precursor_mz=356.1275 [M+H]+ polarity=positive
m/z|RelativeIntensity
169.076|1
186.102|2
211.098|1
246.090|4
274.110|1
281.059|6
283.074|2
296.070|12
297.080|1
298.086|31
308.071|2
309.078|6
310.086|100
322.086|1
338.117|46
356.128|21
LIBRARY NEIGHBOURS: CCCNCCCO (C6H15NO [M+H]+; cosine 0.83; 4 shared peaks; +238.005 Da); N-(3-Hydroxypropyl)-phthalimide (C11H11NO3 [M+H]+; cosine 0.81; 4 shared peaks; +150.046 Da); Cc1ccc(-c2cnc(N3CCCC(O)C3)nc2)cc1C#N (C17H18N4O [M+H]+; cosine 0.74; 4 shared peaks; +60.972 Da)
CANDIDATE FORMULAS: C18H18ClN5O (+0.7 ppm), C14H23ClFNO6 (+1.2 ppm), C15H27ClFNOS2 (-1.2 ppm), C12H19F2N3O7 (+3.1 ppm), C7H21Cl2F2N9O (-3.4 ppm); 41 CHNOPSFCl formulas within 5 ppm
FORMULA: C18H18ClN5O
PRECURSOR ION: C18H19ClN5O+
RDBE: 12
SMILES: n1ccc(-c2ccnc(Nc3cccc(Cl)c3)n2)cc1NCCCO
INSTRUMENT: Orbitrap ID-X
COLLISION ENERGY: NCE 45%
